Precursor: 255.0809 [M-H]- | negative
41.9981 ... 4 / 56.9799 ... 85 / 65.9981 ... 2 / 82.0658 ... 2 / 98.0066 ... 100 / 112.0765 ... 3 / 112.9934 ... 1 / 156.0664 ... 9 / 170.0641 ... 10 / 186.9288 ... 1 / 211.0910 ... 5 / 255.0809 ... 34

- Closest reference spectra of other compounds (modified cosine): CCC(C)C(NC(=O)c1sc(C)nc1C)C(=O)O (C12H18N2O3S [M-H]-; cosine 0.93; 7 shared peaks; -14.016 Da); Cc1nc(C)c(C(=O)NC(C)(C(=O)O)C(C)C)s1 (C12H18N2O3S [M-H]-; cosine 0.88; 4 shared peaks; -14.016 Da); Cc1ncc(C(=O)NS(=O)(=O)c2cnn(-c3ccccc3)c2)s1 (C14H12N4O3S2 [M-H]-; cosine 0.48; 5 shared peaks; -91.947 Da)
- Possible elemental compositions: C11H16N2O3S (+0.1 ppm), C9H18FO5P (+2.3 ppm), C11H14ClFN4 (-3.6 ppm); 13 CHNOPSFCl formulas within 5 ppm
- Elemental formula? C11H16N2O3S
- What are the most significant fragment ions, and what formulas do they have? 211.0910 C10H15N2OS-, 156.0664 C7H10NO3-, 98.0066 C4H4NS-, 41.9981 CNO-
- Diagnostic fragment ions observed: 41.9981 = cyanate
- What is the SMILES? Cc1ncc(C(=O)NC(CC(C)C)C(=O)O)s1
- Instrument: Orbitrap ID-X
- Energy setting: NCE 20/30/60 merged
